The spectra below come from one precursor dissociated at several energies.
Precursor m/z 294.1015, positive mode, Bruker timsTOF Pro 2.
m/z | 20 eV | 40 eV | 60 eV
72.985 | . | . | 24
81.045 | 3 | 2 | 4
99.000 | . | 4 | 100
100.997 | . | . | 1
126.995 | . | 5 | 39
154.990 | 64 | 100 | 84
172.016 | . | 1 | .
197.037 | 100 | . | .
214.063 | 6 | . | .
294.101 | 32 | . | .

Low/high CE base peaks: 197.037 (C10H10ClO2+) / 99.000 (C5H4Cl+).
{"adduct": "[M+H]+", "formula": "C14H16ClN3O2", "smiles": "CC(C)Oc1ccc(C(=O)NCc2ncc[nH]2)c(Cl)c1"}
